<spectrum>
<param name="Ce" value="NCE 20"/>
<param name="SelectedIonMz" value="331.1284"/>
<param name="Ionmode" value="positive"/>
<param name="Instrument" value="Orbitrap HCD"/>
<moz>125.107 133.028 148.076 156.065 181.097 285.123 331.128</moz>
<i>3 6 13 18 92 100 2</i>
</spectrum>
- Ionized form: [M+H]+
- Assigned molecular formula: C17H18N2O5
- functional_groups: carboxylic acid; amide; benzene ring
- Give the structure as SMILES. CCCc1nc(C(=O)N2CCOc3ccccc3C2C(=O)O)co1
